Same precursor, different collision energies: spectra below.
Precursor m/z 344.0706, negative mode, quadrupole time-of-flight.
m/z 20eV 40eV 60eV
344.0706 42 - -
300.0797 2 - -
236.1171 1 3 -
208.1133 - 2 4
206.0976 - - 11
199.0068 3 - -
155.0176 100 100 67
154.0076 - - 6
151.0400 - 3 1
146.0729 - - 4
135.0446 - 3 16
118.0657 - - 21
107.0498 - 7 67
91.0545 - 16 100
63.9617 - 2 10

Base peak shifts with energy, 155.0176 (C7H7O2S-) first, then 91.0545 (C7H7-) at the top of the ramp.
What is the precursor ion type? [M-H]-. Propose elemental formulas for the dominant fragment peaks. 155.0176 C7H7O2S-, 135.0446 C8H7O2-, 107.0498 C7H7O-, 91.0545 C7H7-. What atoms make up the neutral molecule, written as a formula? C16H15N3O4S. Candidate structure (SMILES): c1(NS(=O)(=O)c2ccc(C(=O)O)c(C)c2)ccc2c(C)n[nH]c2c1.
